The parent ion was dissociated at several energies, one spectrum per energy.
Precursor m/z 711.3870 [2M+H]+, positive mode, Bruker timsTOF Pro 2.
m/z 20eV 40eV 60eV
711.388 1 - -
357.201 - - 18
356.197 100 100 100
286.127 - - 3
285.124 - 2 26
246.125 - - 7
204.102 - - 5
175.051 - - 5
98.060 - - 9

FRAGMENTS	356.197 C20H26N3O3+, 285.124 C16H17N2O3+
FORMULA	C20H25N3O3
SMILES	O=C(c1ccc(OCc2noc(C3CCCCC3)n2)cc1)N1CCCC1
